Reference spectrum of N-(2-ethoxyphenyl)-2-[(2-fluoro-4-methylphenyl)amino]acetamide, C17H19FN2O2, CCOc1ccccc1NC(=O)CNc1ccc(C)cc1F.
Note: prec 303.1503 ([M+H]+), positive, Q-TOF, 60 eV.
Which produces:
major (>30%): 91.055 [C7H7+] 138.072 [C8H9FN+]. moderate (5-30%): 65.039 [C5H5+] 92.050 [C6H6N+] 109.049 110.055 [C7H7F+] 116.050 [C8H6N+] 117.057 [C8H7N+] 118.065 [C8H8N+]. minor (<5%): 78.046 [C6H6+] 102.034 124.056 [C7H7FN+].
